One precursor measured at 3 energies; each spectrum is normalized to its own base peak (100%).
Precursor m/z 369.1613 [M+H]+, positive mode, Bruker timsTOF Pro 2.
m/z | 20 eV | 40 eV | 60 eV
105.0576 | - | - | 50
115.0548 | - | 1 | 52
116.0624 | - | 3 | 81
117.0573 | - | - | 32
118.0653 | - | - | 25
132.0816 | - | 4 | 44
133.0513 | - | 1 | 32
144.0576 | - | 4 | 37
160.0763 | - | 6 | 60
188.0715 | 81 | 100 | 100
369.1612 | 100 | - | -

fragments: 133.0513 C8H7NO+; 118.0653 C8H8N+; 117.0573 C8H7N+; 116.0624 C9H8+; 115.0548 C9H7+; 105.0576 C7H7N+
formula: C21H21FN2O3
smiles: O=C1CCCc2cc(C(=O)N3CCOC(c4ccc(F)cc4)C3)ccc2N1
name: 7-[2-(4-fluorophenyl)morpholine-4-carbonyl]-2,3,4,5-tetrahydro-1H-1-benzazepin-2-one
